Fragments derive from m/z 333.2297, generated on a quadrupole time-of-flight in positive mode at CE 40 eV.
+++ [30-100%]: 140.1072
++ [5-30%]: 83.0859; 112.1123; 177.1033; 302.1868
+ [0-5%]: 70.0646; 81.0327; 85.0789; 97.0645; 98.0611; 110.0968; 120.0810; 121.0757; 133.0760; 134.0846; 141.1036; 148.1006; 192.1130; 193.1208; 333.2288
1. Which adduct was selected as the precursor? [M+H]+
2. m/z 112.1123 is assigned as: C7H14N+
3. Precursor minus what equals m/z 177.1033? C8H16N2O
4. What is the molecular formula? C18H28N4O2
5. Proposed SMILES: CC1CC(C(=O)NCc2ccnc(N3CCOCC3)c2)CCN1C
